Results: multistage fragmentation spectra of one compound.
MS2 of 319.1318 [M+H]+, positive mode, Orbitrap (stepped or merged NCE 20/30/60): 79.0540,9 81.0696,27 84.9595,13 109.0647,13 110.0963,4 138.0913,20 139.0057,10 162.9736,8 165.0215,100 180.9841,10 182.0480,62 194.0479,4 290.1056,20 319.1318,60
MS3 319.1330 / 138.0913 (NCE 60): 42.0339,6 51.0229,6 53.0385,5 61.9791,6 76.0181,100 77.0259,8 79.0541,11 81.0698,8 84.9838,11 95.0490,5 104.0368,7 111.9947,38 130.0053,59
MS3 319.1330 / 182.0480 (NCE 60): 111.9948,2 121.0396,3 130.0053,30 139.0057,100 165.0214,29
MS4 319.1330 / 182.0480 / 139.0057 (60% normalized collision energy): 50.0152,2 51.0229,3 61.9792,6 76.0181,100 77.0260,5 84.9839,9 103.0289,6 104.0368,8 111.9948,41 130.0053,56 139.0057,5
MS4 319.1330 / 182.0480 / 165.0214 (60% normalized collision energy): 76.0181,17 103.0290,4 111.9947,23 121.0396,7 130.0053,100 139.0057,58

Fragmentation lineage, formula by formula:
C16H20ClN4O+, minus C8H8ClN3 gives C8H12NO+
C16H20ClN4O+, minus C8H11NO gives C8H9ClN3+, minus C2H5N gives C6H4ClN2+
C16H20ClN4O+, minus C8H11NO gives C8H9ClN3+, minus H3N gives C8H6ClN2+
formula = C16H19ClN4O
smiles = O=C(NCc1cn2cc(Cl)ccc2n1)C1CC12CCNCC2
